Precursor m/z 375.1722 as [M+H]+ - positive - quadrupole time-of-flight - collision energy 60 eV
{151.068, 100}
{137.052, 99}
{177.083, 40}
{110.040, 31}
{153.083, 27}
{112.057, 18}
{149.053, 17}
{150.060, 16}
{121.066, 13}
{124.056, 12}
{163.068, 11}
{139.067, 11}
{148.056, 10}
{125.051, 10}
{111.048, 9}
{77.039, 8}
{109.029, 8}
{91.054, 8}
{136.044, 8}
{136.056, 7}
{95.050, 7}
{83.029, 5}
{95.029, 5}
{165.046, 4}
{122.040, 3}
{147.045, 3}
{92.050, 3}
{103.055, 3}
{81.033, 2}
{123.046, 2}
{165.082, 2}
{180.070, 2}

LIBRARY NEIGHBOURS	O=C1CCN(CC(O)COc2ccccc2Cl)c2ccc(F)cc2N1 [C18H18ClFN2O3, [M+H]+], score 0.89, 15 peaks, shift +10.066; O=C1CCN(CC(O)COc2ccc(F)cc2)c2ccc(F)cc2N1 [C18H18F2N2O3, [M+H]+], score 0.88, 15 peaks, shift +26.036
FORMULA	C20H23FN2O4
SMILES	CCOc1ccc(OCC(O)CN2CCC(=O)Nc3cc(F)ccc32)cc1
